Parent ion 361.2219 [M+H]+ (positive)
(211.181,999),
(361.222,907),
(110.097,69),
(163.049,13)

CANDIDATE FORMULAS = C13H29N8O2P (-1.3 ppm), C17H27F3N4O (+2.6 ppm), C15H24N10O (+3.2 ppm), C19H33FO3S (+3.3 ppm), C22H32O2S (+6.4 ppm); 31 CHNOPSFCl formulas within 10 ppm
FORMULA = C17H27F3N4O
PRECURSOR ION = C17H28F3N4O+
FRAGMENTS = 211.181 C12H23N2O+, 110.097 C7H12N+
GROUPS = amide; tertiary amine; piperidine; imidazole; trifluoromethyl
SMILES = CC(C)(C)C(=O)NCC1CCCN(Cc2nccn2CC(F)(F)F)C1
INSTRUMENT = Bruker timsTOF Pro 2
COLLISION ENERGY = stepped 20/40/60 eV
CCS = 180.4
